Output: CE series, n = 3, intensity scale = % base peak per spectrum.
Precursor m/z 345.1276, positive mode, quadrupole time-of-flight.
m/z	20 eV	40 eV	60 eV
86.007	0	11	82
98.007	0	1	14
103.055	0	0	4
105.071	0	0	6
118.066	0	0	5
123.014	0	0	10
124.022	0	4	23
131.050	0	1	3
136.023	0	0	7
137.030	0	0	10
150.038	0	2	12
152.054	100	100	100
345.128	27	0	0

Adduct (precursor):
[M+H]+
Major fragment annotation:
152.054 C8H10NS+, 150.038 C8H8NS+, 137.030 C7H7NS+, 124.022 C6H6NS+, 98.007 C4H4NS+, 86.007 C3H4NS+
Determine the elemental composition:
C18H20N2O3S
Compound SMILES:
O=C(CCc1ccc(C(=O)O)cc1)NC1(c2nccs2)CCCC1
